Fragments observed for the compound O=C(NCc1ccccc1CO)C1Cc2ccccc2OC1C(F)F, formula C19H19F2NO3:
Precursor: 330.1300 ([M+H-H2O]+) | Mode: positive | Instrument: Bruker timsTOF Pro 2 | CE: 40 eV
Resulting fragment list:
strong (>30%): 183.062 120.081
medium (5-30%): 163.056 155.067 135.061 132.057 127.036 118.065 115.054 109.045 93.070 91.054
weak (<5%): 145.045
CCS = 171.6
